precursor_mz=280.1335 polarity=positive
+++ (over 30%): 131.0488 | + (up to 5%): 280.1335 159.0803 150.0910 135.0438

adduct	[M+H-H2O]+
formula	C18H19NO3
fragments	159.0803 C11H11O+, 131.0488 C9H7O+
rdbe	10
class	Cinnamic acids and derivatives / Cinnamic acid amides
smiles	COc1ccc(C(O)CNC(=O)C=Cc2ccccc2)cc1
name	(-)-aegeline
main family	Rutaceae
instrument	Orbitrap ID-X
collision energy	20% (normalized)
